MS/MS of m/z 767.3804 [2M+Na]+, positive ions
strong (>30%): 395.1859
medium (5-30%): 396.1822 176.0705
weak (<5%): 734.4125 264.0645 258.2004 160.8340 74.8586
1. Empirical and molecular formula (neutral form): C20H25FN4O2
2. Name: 4-[(4-fluorophenyl)methyl]-1-{1-[(3-methyloxetan-3-yl)methyl]-1H-1,2,3-triazole-4-carbonyl}piperidine
3. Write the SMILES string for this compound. CC1(Cn2cc(C(=O)N3CCC(Cc4ccc(F)cc4)CC3)nn2)COC1
4. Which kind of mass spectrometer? Bruker timsTOF Pro 2
5. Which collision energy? 60 eV
6. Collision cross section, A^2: 288.1
